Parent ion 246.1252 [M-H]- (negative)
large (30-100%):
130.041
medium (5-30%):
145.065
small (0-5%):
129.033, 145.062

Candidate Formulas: C13H17N3O2 (+1.6 ppm), C10H18FN3O3 (-3.0 ppm), C12H22ClNO2 (-5.8 ppm), C8H17F4N3O (+6.9 ppm); 6 CHNOPSFCl formulas within 10 ppm
Formula: C13H17N3O2
Precursor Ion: C13H16N3O2-
Smiles: Cc1cc(C(=O)O)c2c(C)nn(C(C)(C)C)c2n1
Instrument: Bruker timsTOF Pro 2
Collision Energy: 60 eV
Ccs: 164.9
